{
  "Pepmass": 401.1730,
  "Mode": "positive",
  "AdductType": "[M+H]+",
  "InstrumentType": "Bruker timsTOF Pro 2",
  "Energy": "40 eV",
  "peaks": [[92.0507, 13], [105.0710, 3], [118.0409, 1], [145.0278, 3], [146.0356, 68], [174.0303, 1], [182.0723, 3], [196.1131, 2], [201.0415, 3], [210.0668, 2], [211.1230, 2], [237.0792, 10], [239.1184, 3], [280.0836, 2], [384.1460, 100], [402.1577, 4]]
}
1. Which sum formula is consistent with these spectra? C22H20N6O2
2. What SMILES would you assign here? NC(=O)c1cnn2c(C(=O)N(CCc3ccccc3)Cc3cccnc3)ccnc12
